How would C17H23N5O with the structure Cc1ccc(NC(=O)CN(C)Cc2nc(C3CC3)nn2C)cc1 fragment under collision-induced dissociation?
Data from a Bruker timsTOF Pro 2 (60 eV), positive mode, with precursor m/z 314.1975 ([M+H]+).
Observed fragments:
<pre>
68.0495   2 = C4H6N+
77.0387   4 = C6H5+
91.0541   19 = C7H7+
93.0698   9 = C7H9+
94.0649   3 = C6H8N+
95.0609   5
96.0681   4
120.0811   100 = C8H10N+
136.0876   6 = C7H10N3+
</pre>
